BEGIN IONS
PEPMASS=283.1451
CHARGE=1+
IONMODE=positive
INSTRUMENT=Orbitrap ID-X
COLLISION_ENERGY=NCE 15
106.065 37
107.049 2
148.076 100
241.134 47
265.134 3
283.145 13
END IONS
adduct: [M+H]+
formula: C17H18N2O2
rdbe: 10
groups: amide, benzene ring
smiles: CC(=O)Nc1ccc(Cc2ccc(NC(C)=O)cc2)cc1
